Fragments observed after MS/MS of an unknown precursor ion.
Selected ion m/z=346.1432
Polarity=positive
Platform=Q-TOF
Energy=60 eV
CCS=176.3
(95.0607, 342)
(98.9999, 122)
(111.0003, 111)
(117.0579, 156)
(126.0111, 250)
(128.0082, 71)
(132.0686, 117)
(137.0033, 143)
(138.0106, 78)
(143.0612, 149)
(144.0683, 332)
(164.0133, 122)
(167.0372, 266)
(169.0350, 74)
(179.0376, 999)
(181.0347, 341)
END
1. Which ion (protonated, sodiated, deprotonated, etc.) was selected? [M+H]+
2. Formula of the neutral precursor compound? C17H20ClN5O
3. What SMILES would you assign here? c12cc(Cl)ccc1n(C)c(CNC1CCOC1c1ccnn1C)n2
